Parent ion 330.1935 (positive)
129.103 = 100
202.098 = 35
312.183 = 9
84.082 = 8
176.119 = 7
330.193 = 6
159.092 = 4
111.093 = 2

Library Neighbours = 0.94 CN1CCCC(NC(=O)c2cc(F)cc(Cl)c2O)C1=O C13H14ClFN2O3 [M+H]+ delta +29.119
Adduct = [M+H]+
Formula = C17H23N5O2
Fragments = 312.183 C17H22N5O+; 202.098 C11H12N3O+; 129.103 C6H13N2O+
Diagnostic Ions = 84.082 = tetrahydropyridinium (piperidine type)
Name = 3-[2-(1-methyl-1H-indazol-3-yl)ethyl]-1-(4-methyl-2-oxopiperidin-3-yl)urea
Smiles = n1(C)nc(CCNC(=O)NC2C(=O)NCCC2C)c2ccccc21
Instrument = Bruker timsTOF Pro 2
Collision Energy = 20 eV
Ccs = 180.4
